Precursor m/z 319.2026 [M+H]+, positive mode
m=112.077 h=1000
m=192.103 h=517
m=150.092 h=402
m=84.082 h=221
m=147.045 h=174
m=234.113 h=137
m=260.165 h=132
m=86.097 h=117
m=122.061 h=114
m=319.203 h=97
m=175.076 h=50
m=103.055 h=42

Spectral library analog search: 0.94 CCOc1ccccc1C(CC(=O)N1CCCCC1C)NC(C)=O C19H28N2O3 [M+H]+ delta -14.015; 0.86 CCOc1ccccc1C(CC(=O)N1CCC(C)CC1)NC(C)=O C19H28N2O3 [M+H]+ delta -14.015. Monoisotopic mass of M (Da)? 318.1943. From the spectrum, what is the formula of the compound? C18H26N2O3. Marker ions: 84.082 = tetrahydropyridinium (piperidine type). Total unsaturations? 7. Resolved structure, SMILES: CCOc1ccccc1C(CC(=O)N1CCCCC1)NC(C)=O. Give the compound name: N-[1-(2-ethoxyphenyl)-3-oxo-3-(piperidin-1-yl)propyl]acetamide. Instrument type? Bruker timsTOF Pro 2. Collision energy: 20/40/60 eV combined. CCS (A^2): 176.2.
